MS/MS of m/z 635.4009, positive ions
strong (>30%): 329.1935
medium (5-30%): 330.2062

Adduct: [2M+Na]+
Formula: C16H26N4O2
Instrument: Bruker timsTOF Pro 2
Collision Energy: 40 eV
Ccs: 240.4
